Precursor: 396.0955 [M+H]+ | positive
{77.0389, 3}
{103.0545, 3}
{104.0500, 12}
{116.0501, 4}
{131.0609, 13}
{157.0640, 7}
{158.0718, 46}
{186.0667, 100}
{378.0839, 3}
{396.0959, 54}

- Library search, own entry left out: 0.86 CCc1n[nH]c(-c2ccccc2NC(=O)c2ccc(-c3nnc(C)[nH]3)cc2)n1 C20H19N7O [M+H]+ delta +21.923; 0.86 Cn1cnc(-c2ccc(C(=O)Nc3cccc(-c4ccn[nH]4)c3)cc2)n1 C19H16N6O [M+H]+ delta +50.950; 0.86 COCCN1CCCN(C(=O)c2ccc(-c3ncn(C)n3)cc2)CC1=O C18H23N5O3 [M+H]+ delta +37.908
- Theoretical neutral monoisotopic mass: 395.0875
- What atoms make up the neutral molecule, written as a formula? C19H17N5OS2
- Determine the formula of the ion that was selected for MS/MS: C19H18N5OS2+
- Determine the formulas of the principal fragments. 186.0667 C10H8N3O+; 158.0718 C9H8N3+; 116.0501 C8H6N+; 104.0500 C7H6N+; 103.0545 C8H7+
- Moieties: amide, benzene ring, thiophene, thiazole
- Candidate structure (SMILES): Cc1ccc(-c2nc(NC(=O)c3ccc(Cc4nnc[nH]4)cc3)sc2C)s1
- Instrument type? Bruker timsTOF Pro 2
- Energy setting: 20/40/60 eV combined
- CCS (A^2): 204.1
